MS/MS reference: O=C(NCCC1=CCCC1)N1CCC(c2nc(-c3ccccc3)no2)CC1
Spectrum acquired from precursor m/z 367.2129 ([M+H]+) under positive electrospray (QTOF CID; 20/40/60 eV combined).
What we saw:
- large (30-100%): 145.041 [C8H5N2O+] 256.109 [C14H14N3O2+] 273.136 [C14H17N4O2+] 367.213 [C21H27N4O2+]
- medium (5-30%): 77.039 [C6H5+] 84.081 [C5H10N+] 110.061 [C6H8NO+] 112.077 [C6H10NO+] 228.114 [C13H14N3O+] 230.130 [C13H16N3O+] 285.135 [C15H17N4O2+]
- small (0-5%): 94.066 [C6H8N+] 95.086 [C7H11+] 186.067
CCS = 186.5
